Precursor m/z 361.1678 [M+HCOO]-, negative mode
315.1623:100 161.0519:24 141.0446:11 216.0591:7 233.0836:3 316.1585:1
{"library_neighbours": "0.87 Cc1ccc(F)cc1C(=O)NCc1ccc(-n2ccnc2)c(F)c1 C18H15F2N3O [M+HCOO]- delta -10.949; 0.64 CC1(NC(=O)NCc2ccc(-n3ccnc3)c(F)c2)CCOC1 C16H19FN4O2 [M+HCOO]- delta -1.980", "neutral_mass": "316.1699", "formula": "C17H21FN4O", "rdbe": "9", "smiles": "CC1(C)CCCN1C(=O)NCc1ccc(-n2ccnc2)c(F)c1", "instrument": "Bruker timsTOF Pro 2", "collision_energy": "20/40/60 eV combined", "ccs": "193.1"}
